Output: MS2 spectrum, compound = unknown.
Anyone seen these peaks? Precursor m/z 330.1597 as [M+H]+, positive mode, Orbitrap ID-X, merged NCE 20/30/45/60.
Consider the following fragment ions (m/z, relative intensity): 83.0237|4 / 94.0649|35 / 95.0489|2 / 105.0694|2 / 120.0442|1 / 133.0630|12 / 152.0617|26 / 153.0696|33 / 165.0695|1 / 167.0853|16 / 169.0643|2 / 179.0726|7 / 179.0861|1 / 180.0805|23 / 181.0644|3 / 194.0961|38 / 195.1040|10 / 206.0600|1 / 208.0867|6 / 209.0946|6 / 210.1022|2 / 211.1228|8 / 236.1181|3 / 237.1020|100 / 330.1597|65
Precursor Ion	C21H20N3O+
Formula	C21H19N3O
Groups	urea; benzene ring
Smiles	CC(=NNC(=O)Nc1ccccc1)c1ccc(-c2ccccc2)cc1
